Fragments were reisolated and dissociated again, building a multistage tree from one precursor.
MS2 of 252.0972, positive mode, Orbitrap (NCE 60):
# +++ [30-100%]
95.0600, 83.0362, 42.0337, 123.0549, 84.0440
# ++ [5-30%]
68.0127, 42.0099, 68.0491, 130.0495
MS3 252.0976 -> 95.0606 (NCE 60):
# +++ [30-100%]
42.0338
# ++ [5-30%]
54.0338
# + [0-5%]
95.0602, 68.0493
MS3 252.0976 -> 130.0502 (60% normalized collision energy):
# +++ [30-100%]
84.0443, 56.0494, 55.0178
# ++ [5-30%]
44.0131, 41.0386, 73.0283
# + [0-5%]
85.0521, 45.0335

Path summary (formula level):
C11H14N3O4+ -(C6H7NO4)-> C5H7N2+
C11H14N3O4+ -(C6H6N2O)-> C5H8NO3+
Q: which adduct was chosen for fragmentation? [M+H]+
Which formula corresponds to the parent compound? C11H13N3O4
SMILES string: Cc1cc(=O)c(COC(=O)C2CNC(=O)C2)n[nH]1
Which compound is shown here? (6-methyl-4-oxo-1,4-dihydropyridazin-3-yl)methyl 5-oxopyrrolidine-3-carboxylate
